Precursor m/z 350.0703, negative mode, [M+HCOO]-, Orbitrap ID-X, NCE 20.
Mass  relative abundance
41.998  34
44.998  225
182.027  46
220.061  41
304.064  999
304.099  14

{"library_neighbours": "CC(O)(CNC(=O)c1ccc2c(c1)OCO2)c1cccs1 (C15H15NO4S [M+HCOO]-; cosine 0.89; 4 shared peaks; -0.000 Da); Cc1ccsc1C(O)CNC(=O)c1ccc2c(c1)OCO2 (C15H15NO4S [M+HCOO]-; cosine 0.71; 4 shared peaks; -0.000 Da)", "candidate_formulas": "C15H15NO4S (-0.3 ppm), C18H12ClN3 (+0.4 ppm), C10H22Cl2NO3P (+2.2 ppm), C9H16N5O3PS (+3.1 ppm); 29 CHNOPSFCl formulas within 5 ppm", "formula": "C15H15NO4S", "precursor_ion": "C16H16NO6S-", "fragments": "304.064 C15H14NO4S-; 182.027 C8H8NO2S-; 44.998 CHO2-", "neutral_losses": "CH2O2 (formic acid from the adduct) to 304.064", "smiles": "CC(O)(CNC(=O)c1cccs1)c1ccc2c(c1)OCO2"}
